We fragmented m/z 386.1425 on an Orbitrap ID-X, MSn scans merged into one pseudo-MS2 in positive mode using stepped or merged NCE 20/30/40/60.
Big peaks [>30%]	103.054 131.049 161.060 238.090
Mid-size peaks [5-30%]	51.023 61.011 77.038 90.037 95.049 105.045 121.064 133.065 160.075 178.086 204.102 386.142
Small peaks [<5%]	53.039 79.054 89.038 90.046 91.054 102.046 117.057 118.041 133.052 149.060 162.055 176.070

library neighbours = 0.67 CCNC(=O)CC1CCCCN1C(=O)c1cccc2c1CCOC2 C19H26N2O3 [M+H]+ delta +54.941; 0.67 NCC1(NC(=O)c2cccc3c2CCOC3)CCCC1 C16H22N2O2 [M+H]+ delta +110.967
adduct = [M+H]+
candidate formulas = C15H22F3NO7 (+1.0 ppm), C21H23NO4S (+1.2 ppm), C24H20ClN3 (+1.7 ppm); 55 CHNOPSFCl formulas within 5 ppm
formula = C21H23NO4S
diagnostic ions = 77.038 = phenyl
smiles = O1COc2ccc(C3CCN(C(=O)Cc4ccccc4OC)CCS3)cc21
